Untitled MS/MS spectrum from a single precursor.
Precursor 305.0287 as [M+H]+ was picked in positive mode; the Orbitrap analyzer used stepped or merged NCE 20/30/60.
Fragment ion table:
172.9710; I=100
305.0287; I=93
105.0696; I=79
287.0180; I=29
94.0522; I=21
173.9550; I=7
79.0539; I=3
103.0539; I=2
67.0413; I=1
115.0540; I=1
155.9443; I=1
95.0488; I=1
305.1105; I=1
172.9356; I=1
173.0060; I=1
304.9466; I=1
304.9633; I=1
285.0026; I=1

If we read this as [M+H]+, the neutral should be 305.0287 - 1.0073 = 304.0214 Da.
Allowing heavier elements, C14H13BrN2O fits at +1.0 ppm (RDBE 9).
Diagnostic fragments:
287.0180 C14H12BrN2+, loss of water (H2O)
172.9710 C5H6BrN2+, loss of C9H8O
105.0696 C8H9+, loss of C6H5BrN2O
94.0522 C5H6N2+, loss of C9H8BrO
Answer: C14H13BrN2O, Cc1ccccc1CC(=O)Nc1ccc(Br)cn1
